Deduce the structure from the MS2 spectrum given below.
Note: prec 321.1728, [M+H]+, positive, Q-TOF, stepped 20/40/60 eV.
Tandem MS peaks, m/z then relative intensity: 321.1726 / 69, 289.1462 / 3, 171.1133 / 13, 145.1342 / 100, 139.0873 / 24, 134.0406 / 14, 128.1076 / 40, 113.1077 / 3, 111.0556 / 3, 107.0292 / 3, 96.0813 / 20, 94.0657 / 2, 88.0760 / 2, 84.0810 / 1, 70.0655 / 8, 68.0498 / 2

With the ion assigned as [M+H]+, the free molecule has mass 321.1728 - 1.0073 = 320.1655.
formula_candidates=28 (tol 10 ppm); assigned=C16H21FN4O2; error=+2.1 ppm; rdbe=8
So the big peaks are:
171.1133 C8H15N2O2+, loss of C8H7FN2
145.1342 C7H17N2O+, loss of C9H5FN2O
134.0406 C8H5FN+, loss of C8H17N3O2
128.1076 C7H14NO+, loss of C9H8FN3O
111.0556 C5H7N2O+, loss of C11H15FN2O
96.0813 C6H10N+, loss of C10H12FN3O2
70.0655 C4H8N+, loss of C12H14FN3O2; pyrrolinium (proline/pyrrolidine immonium)
Correct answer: COCCN1CCC(NC(=O)NCc2cc(C#N)ccc2F)C1 with formula C16H21FN4O2
